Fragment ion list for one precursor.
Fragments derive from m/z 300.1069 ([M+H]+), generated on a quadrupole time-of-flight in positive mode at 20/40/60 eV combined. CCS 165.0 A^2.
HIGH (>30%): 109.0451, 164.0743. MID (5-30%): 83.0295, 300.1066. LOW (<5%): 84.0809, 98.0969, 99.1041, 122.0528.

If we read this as [M+H]+, the neutral should be 300.1069 - 1.0073 = 299.0996 Da.
33 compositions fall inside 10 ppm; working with C14H18FNO3S (+1.6 ppm; RDBE 6).
Key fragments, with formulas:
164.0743 C6H14NO2S+, loss of C8H5FO
109.0451 C7H6F+, loss of C7H13NO3S; fluorobenzyl
99.1041 C6H13N+, loss of C8H6FO3S
We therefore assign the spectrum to CC1(C)CN(C(=O)Cc2ccccc2F)CCS1(=O)=O, a compound of formula C14H18FNO3S.
